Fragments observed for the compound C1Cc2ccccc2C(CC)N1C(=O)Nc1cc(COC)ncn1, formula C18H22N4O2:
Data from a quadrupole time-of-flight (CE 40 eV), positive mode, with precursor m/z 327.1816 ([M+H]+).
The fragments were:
mass/charge,Relative intensity,annotation
91.0543,15,C7H7+
107.0242,23,C5H3N2O+
117.0701,57,C9H9+
140.0825,46,C6H10N3O+
143.0860,15,C11H11+
145.1018,100,C11H13+
166.0618,74,C7H8N3O2+
188.1076,56,C12H14NO+
Ion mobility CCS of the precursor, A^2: 184.7
